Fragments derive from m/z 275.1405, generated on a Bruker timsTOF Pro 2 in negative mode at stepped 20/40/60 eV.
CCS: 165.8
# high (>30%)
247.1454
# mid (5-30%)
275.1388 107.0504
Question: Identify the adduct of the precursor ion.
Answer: [M-H]-
Question: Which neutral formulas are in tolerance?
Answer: C15H20N2O3 (+1.4 ppm), C13H25O4P (-4.6 ppm), C10H20F4N2O2 (+6.1 ppm), C8H17FN8O2 (+7.0 ppm), C13H17FN6 (-7.6 ppm); 13 CHNOPSFCl formulas within 10 ppm
Question: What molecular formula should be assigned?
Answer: C15H20N2O3
Question: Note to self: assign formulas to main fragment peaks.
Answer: 247.1454 C14H19N2O2-; 107.0504 C7H7O-
Question: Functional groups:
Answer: amide; lactam; phenol; benzene ring
Question: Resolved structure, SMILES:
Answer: Cc1ccc(O)c(C(=O)N(C)C2CCCCNC2=O)c1
